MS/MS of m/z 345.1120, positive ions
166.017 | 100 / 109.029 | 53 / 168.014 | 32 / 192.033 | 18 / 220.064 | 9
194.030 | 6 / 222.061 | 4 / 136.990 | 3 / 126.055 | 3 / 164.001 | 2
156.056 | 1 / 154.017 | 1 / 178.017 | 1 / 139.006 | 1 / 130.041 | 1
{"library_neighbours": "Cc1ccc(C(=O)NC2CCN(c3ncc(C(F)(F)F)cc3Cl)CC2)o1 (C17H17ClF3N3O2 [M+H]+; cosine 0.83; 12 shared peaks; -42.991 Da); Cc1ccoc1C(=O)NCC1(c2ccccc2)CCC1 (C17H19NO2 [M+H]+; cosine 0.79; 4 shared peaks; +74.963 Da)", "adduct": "[M+H]+", "formula": "C17H17ClN4O2", "smiles": "N#Cc1cnc(N2CCC(NC(=O)c3ccc(C)o3)CC2)c(Cl)c1", "instrument": "Bruker timsTOF Pro 2", "collision_energy": "40 eV", "ccs": "182.1"}
